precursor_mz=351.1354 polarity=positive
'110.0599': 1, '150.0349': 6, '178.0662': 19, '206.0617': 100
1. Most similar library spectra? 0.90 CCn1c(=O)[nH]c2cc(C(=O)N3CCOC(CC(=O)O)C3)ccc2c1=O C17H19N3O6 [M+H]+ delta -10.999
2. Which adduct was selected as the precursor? [M+H]+
3. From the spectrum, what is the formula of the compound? C17H19FN2O5
4. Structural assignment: O=C(O)CC1CN(C(=O)c2cc(N3CCCC3=O)ccc2F)CCO1
5. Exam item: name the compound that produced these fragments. 2-{4-[2-fluoro-5-(2-oxopyrrolidin-1-yl)benzoyl]morpholin-2-yl}acetic acid
6. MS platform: Bruker timsTOF Pro 2
7. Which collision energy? 40 eV
8. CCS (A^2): 175.9
